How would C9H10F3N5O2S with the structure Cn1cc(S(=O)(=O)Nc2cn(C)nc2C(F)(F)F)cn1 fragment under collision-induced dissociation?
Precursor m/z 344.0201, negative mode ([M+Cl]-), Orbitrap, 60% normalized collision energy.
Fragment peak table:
293.0201   13 (C8H6F3N5O2S-) | 225.9904   5 (C5H3F3N3O2S-) | 213.0379   6 | 145.0070   100 (C4H5N2O2S-) | 81.0452   58 (C4H5N2-) | 63.9619   21 (O2S-) | 61.9701   15 (NOS-)
